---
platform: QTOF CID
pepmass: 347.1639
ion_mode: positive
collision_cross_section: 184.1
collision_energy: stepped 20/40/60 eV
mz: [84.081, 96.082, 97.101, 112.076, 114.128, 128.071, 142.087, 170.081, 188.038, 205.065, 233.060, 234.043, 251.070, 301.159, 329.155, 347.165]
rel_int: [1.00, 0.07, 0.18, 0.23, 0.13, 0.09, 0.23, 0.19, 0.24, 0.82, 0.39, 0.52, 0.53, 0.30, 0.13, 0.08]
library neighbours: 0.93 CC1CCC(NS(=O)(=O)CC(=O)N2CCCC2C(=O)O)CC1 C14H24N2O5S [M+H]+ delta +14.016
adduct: [M+H]+
candidate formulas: C15H26N2O5S (+1.1 ppm), C9H27N6O4PS (+4.1 ppm), C18H28F2S2 (-9.9 ppm); 65 CHNOPSFCl formulas within 10 ppm
formula: C15H26N2O5S
fragments: 251.070 C8H15N2O5S+; 234.043 C8H12NO5S+; 84.081 C5H10N+
smiles: CC1CCC(NS(=O)(=O)CC(=O)N2CCCCC2C(=O)O)CC1
